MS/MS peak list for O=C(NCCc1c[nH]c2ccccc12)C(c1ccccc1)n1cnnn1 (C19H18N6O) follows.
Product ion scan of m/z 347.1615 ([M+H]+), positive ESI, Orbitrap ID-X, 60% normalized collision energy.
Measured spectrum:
# +++, over 30%
91.0543, 220.1123
# ++, 5 to 30%
115.0543, 130.0652, 131.0605, 144.0809, 158.0840, 179.0858, 203.0857, 204.0811, 205.0888, 206.0966, 217.0889, 218.0967, 232.1122
# +, up to 5%
178.0780
